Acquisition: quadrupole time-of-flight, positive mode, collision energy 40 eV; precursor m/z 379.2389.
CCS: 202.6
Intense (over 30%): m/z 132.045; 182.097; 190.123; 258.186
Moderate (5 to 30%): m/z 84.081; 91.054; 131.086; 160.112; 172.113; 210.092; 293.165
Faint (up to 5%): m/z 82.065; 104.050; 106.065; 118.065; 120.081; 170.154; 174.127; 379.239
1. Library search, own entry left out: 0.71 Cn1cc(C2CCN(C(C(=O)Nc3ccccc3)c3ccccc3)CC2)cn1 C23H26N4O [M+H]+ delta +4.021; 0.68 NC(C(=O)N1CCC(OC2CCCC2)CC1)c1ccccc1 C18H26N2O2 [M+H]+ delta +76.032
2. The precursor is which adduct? [M+H]+
3. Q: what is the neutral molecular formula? C24H30N2O2
4. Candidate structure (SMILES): O=C(Nc1ccccc1)C(c1ccccc1)N1CCC(OC2CCCC2)CC1
5. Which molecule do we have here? 2-[4-(cyclopentyloxy)piperidin-1-yl]-N,2-diphenylacetamide
